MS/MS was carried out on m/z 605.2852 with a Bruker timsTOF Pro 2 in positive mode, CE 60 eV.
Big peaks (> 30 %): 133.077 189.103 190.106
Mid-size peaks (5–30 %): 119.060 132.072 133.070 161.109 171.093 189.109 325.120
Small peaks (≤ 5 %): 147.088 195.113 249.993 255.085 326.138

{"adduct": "[2M+H]+", "neutral_mass": "302.1379", "formula": "C15H18N4O3", "smiles": "c1cccc2c1NC(=O)C(C)CN2Cc1nc(COC)no1", "name": "5-{[3-(methoxymethyl)-1,2,4-oxadiazol-5-yl]methyl}-3-methyl-2,3,4,5-tetrahydro-1H-1,5-benzodiazepin-2-one"}
